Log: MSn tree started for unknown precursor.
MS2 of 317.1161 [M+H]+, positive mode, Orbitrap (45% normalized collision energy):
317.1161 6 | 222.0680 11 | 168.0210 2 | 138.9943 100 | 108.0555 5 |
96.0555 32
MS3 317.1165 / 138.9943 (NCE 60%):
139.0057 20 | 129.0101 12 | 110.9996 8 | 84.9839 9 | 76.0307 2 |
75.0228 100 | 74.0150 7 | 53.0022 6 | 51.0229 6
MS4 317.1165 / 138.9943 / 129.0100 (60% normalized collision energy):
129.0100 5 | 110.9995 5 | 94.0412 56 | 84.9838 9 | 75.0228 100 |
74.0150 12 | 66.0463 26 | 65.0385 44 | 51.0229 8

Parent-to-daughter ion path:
C16H18ClN4O+, minus C9H14N4 gives C7H4ClO+
FORMULA	C16H17ClN4O
SMILES	O=C(c1ccccc1Cl)N1CCC(Nc2ccncn2)CC1
